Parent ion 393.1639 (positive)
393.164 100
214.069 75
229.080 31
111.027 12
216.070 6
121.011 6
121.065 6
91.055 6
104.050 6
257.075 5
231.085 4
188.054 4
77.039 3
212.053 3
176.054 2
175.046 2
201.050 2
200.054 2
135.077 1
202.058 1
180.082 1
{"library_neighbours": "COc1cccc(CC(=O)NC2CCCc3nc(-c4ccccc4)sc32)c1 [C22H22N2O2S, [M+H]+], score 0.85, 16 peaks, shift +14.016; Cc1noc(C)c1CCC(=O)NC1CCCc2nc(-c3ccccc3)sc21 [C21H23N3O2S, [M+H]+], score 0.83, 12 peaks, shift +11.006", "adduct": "[M+H]+", "formula": "C23H24N2O2S", "fragments": "229.080 C13H13N2S+; 214.069 C13H12NS+; 121.011 C7H5S+", "smiles": "COc1ccccc1CCC(=O)NC1CCCc2nc(-c3ccccc3)sc21", "name": "3-(2-methoxyphenyl)-N-(2-phenyl-4,5,6,7-tetrahydro-1,3-benzothiazol-7-yl)propanamide", "instrument": "Bruker timsTOF Pro 2", "collision_energy": "stepped 20/40/60 eV", "ccs": "189.4"}
